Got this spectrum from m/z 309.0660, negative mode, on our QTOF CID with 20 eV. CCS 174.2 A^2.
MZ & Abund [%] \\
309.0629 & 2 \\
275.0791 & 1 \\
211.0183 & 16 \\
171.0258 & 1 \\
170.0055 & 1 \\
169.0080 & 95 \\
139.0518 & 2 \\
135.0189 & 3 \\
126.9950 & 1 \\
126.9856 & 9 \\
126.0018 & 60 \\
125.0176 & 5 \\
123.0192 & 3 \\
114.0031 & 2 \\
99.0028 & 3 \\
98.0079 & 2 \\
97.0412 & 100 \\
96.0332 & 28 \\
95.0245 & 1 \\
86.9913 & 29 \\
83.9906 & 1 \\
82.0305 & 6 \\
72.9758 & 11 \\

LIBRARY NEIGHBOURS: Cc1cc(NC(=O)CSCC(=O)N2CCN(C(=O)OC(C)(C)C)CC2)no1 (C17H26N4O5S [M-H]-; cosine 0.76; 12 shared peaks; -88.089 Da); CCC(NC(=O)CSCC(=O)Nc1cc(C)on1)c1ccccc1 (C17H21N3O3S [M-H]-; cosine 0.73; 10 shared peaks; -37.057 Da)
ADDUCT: [M-H]-
FORMULA: C12H14N4O4S
FRAGMENTS: 211.0183 C8H7N2O3S-; 169.0080 C6H5N2O2S-; 125.0176 C5H5N2S-; 97.0412 C4H5N2O-; 96.0332 C4H4N2O-; 86.9913 C3H3OS-; 82.0305 C4H4NO-; 72.9758 C2HOS-
SMILES: Cc1cc(NC(=O)CSCC(=O)Nc2cc(C)on2)no1
NAME: N-(5-methyl-1,2-oxazol-3-yl)-2-({[(5-methyl-1,2-oxazol-3-yl)carbamoyl]methyl}sulfanyl)acetamide
